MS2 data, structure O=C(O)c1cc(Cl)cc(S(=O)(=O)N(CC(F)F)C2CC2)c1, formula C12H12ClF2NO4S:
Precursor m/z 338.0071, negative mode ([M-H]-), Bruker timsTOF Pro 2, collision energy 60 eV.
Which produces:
63.9636 100
64.9755 6
80.0509 12
80.0531 4
109.9913 4
Collision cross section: 170.0
